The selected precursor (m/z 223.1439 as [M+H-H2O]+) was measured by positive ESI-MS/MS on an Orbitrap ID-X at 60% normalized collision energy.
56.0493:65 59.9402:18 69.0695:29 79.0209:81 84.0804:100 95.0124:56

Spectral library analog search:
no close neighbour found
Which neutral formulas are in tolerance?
C10H22F2N2S (+0.1 ppm), C12H20N2O3 (-0.9 ppm), C7H21ClN6O (+2.7 ppm), C6H21N6O2P (+3.4 ppm)
From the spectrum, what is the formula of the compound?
C12H20N2O3
Which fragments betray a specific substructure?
84.0804 = tetrahydropyridinium (piperidine type)
Assigned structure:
O=C(O)C1CCCN(C(=O)NC2CCCC2)C1
Known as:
1-(cyclopentylcarbamoyl)piperidine-3-carboxylic acid
